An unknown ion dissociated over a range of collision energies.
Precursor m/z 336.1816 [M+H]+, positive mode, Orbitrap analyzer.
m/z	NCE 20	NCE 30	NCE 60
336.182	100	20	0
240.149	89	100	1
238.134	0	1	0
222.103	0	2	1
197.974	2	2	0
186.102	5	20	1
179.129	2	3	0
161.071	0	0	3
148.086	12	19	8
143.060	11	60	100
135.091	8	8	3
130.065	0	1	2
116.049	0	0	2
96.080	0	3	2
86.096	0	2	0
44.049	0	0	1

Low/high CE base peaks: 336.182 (C19H22N5O+) / 143.060 (C9H7N2+).
{"formula": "C19H21N5O", "smiles": "c1cnc(OCC2CCCN(Cc3ccc4nccnc4c3)C2)cn1"}
